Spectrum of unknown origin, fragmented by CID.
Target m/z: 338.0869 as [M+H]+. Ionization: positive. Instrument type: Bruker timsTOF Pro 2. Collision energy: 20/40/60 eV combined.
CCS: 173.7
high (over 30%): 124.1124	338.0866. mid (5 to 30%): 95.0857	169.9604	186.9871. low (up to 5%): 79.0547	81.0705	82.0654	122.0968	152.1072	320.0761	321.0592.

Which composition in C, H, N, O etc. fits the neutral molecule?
C15H20BrN3O
Title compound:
rac-(3aR,7aS)-N-[(3-bromopyridin-2-yl)methyl]-octahydro-1H-indole-3a-carboxamide
Assigned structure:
O=C(NCc1ncccc1Br)C12CCCCC1NCC2
